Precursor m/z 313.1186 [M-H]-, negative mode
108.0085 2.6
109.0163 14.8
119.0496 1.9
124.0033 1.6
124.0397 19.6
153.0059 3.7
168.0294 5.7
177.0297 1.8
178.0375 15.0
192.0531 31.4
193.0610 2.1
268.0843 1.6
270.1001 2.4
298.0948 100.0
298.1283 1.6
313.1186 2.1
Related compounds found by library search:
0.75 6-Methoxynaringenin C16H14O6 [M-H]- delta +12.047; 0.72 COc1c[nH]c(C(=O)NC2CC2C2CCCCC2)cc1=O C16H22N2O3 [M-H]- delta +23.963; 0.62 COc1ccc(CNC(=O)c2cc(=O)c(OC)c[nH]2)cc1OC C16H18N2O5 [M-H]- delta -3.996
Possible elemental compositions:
C15H20F2N2OS (-1.8 ppm), C18H19FN2S (+1.8 ppm), C17H18N2O4 (-2.5 ppm); 22 CHNOPSFCl formulas within 5 ppm
Best-fit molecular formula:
C17H18N2O4
Which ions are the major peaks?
298.0948 C16H14N2O4-, 192.0531 C9H8N2O3-, 178.0375 C8H6N2O3-, 124.0397 C6H6NO2-, 109.0163 C5H3NO2-
Which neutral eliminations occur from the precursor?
CH3 (a methyl radical) to 298.0948
Structure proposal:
COc1c[nH]c(C(=O)N2CCOC(c3ccccc3)C2)cc1=O
MS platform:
Orbitrap ID-X
CE:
NCE 45%
